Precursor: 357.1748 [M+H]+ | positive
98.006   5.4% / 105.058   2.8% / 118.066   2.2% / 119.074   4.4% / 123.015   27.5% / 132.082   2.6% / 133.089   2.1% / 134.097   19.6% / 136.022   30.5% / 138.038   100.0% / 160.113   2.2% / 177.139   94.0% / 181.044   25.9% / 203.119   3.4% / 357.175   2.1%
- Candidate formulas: C19H24N4OS (+1.2 ppm), C14H28O10 (-2.0 ppm), C10H23F2N8O2P (+7.2 ppm); 60 CHNOPSFCl formulas within 10 ppm
- Molecular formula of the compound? C19H24N4OS
- What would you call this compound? N-[cyclopropyl(1,3-thiazol-2-yl)methyl]-4-(3-methylphenyl)piperazine-1-carboxamide
- Proposed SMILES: Cc1cccc(N2CCN(C(=O)NC(c3nccs3)C3CC3)CC2)c1
- Instrument: Bruker timsTOF Pro 2
- Which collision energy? 20/40/60 eV combined
- CCS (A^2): 193.0
